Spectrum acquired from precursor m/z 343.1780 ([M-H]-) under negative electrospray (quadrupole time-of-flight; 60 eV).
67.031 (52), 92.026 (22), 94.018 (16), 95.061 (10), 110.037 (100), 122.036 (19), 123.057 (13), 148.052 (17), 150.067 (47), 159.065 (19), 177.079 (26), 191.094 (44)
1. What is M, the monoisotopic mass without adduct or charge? 344.1848
2. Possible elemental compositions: C18H24N4O3 (+1.3 ppm), C17H28O7 (+5.2 ppm), C10H29ClN8OS (-6.0 ppm), C14H20N10O (+9.1 ppm); 44 CHNOPSFCl formulas within 10 ppm
3. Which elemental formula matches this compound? C18H24N4O3
4. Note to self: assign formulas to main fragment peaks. 191.094 C9H11N4O-; 177.079 C8H9N4O-; 150.067 C7H8N3O-; 110.037 C4H4N3O-; 67.031 C3H3N2-
5. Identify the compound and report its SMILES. CC1COCC(CO)(CNC(=O)c2ncc[nH]2)N1Cc1ccccc1
6. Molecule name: N-{[(3S,5R)-4-benzyl-3-(hydroxymethyl)-5-methylmorpholin-3-yl]methyl}-1H-imidazole-2-carboxamide
